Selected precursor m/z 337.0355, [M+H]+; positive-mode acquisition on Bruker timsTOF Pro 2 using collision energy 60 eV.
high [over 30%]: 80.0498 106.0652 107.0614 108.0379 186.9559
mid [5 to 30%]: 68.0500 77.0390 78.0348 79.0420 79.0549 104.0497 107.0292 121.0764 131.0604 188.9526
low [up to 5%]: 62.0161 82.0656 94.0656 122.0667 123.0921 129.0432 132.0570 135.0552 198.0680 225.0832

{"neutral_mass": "336.0274", "formula": "C15H14BrFN2O", "fragments": "186.9559 C7H5BrF+, 106.0652 C7H8N+, 80.0498 C5H6N+", "diagnostic_ions": "77.0390 = phenyl", "groups": "amide, benzene ring, pyridine, aryl fluoride, aryl bromide", "smiles": "CC(NC(=O)Cc1ccc(F)cc1Br)c1cccnc1", "name": "2-(2-bromo-4-fluorophenyl)-N-[1-(pyridin-3-yl)ethyl]acetamide"}
